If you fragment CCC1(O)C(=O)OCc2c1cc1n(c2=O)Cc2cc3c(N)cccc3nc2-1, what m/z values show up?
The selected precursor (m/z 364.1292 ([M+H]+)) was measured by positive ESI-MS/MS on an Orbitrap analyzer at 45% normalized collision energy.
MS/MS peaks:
ms2 = [(57.033, 55), (183.079, 210), (184.087, 26), (196.087, 56), (221.107, 21), (234.103, 30), (235.111, 256), (236.118, 84), (263.105, 153), (264.113, 238), (274.134, 22), (292.145, 117), (318.124, 34), (320.140, 999), (335.090, 32), (364.130, 57)]
